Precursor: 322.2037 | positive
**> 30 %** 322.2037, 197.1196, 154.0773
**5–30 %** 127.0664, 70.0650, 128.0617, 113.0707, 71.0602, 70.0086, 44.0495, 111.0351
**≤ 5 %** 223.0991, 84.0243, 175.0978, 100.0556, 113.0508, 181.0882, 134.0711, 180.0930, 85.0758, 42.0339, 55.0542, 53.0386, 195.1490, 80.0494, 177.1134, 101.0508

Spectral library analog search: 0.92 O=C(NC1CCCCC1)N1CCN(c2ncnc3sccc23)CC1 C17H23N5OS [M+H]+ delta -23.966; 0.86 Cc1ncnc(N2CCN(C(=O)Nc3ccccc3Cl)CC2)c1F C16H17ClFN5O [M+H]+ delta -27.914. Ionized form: [M+H]+. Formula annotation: C16H24FN5O. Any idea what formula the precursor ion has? C16H25FN5O+. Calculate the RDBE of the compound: 7. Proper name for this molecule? N-Cyclohexyl-4-(5-fluoro-6-methylpyrimidin-4-yl)piperazine-1-carboxamide. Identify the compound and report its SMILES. C1(NC(=O)N2CCN(c3ncnc(C)c3F)CC2)CCCCC1. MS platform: Orbitrap ID-X, MSn scans merged into one pseudo-MS2. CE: stepped or merged NCE 20/30/40/45/60.
